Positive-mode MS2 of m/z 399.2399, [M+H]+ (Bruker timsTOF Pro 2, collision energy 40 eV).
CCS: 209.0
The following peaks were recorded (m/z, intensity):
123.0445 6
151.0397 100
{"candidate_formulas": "C22H30N4O3 (+2.1 ppm), C19H34N4O3S (-6.4 ppm), C22H33ClF2N2 (+6.5 ppm), C16H35FN4O4S (-9.2 ppm); 60 CHNOPSFCl formulas within 10 ppm", "formula": "C22H30N4O3", "fragments": "151.0397 C8H7O3+; 123.0445 C7H7O2+", "smiles": "CCc1nc(C2CCN(C(=O)c3ccc(OC4CCCC4)c(OC)c3)CC2)n[nH]1"}
